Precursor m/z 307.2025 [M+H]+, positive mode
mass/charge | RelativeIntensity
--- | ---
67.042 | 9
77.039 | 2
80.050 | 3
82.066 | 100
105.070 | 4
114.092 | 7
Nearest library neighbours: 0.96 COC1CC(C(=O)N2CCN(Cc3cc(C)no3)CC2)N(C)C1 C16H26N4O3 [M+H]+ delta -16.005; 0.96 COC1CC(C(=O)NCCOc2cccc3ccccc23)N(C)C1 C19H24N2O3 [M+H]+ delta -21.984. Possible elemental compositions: C17H26N2O3 (+2.9 ppm), C15H28F2N2S (+3.6 ppm), C12H24F2N6O (-9.0 ppm); 14 CHNOPSFCl formulas within 10 ppm. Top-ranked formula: C17H26N2O3. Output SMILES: CCOCc1ccccc1CNC(=O)C1CC(OC)CN1C. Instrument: Bruker timsTOF Pro 2. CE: 60 eV. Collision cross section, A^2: 170.8.
